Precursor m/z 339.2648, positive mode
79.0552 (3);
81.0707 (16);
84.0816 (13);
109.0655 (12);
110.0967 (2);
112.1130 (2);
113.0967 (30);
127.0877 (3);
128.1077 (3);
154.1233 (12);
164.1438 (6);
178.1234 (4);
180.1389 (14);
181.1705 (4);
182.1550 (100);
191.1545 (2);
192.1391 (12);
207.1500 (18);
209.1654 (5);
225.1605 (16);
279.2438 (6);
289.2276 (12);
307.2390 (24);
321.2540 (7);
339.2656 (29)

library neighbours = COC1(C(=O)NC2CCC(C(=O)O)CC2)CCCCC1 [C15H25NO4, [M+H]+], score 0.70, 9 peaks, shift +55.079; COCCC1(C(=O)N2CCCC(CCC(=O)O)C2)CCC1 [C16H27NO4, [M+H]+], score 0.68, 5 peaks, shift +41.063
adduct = [M+H]+
formula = C19H34N2O3
fragments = 307.2390 C18H31N2O2+; 207.1500 C12H19N2O+; 182.1550 C11H20NO+; 113.0967 C7H13O+; 81.0707 C6H9+
groups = amide, alcohol, methoxy, tertiary amine, piperidine
smiles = COC1(C(=O)NC2CCN(C3CCCCC3O)CC2)CCCCC1
instrument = Bruker timsTOF Pro 2
collision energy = 40 eV
ccs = 185.3
